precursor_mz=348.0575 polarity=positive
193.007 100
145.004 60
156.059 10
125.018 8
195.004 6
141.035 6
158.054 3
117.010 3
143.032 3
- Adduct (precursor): [M+H]+
- Candidate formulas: C14H8ClF2N7 (+1.3 ppm), C16H14ClN3O2S (+2.0 ppm), C8H19Cl2N7S2 (-5.2 ppm), C10H14Cl2F3N5O (-7.3 ppm), C9H10F5N5O2S (+7.7 ppm); 108 CHNOPSFCl formulas within 10 ppm
- Predicted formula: C16H14ClN3O2S
- Composition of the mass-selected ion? C16H15ClN3O2S+
- Which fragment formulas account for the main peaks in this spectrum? 193.007 C8H5N2O2S+; 145.004 C7HN2O2+; 125.018 C5H5N2S+
- What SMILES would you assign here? CSc1[nH]c(=O)c(C(=O)N(C)c2ccc(C)c(Cl)c2)cc1C#N
- MS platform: Bruker timsTOF Pro 2
- Collision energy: 40 eV
- CCS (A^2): 176.2
